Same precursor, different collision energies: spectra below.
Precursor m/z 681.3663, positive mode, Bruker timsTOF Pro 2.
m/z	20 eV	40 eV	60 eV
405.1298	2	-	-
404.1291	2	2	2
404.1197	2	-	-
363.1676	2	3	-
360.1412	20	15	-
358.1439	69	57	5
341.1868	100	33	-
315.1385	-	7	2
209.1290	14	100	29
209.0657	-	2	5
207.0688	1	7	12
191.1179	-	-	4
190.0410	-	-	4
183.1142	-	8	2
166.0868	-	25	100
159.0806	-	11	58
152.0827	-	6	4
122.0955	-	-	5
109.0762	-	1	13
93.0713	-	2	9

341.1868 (C20H25N2O3+) rules the low-energy spectrum, and 166.0868 (C9H12NO2+) rules the high-energy one.
Adduct	[2M+H]+
Fragments	341.1868 C20H25N2O3+; 209.1290 C11H17N2O2+; 166.0868 C9H12NO2+; 159.0806 C11H11O+
Formula	C20H24N2O3
Smiles	Cc1c(C(C)NC(=O)N2CC3CC4CC3C2C4O)oc2ccccc12
